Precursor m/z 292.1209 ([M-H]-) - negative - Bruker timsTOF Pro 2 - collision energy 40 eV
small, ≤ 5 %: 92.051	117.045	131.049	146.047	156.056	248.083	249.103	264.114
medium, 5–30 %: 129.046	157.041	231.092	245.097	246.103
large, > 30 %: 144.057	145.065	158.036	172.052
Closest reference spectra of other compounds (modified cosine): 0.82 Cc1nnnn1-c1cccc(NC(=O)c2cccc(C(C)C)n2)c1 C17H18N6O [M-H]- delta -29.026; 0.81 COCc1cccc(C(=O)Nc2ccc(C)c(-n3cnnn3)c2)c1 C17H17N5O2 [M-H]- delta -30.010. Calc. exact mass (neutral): 293.1277. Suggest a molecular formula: C16H15N5O. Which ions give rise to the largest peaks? 144.057 C8H6N3-, 92.051 C6H6N-. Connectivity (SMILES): Cc1cccc(C(=O)Nc2cccc(-n3cnnn3)c2C)c1.
